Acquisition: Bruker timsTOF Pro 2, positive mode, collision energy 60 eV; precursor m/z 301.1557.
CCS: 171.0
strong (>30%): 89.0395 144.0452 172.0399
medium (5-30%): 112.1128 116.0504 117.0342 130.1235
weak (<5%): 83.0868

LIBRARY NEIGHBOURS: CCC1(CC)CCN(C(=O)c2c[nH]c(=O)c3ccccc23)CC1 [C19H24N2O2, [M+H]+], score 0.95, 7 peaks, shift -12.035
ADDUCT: [M+H]+
CANDIDATE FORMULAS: C14H27ClF2S (-1.9 ppm), C17H20N2O3 (+3.4 ppm), C12H21ClN6O (+6.3 ppm); 32 CHNOPSFCl formulas within 10 ppm
FORMULA: C17H20N2O3
SMILES: O=C(c1c[nH]c(=O)c2ccccc12)N1CCC(C)C(CO)C1
NAME: 4-[3-(hydroxymethyl)-4-methylpiperidine-1-carbonyl]-1,2-dihydroisoquinolin-1-one
